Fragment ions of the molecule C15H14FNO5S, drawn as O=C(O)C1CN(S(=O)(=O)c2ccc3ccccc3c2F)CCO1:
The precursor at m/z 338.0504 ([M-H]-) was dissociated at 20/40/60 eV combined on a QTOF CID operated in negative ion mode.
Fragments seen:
338.0510=28 318.0443=2 294.0610=100 274.0553=26 191.0173=6 127.0548=4
CCS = 171.2
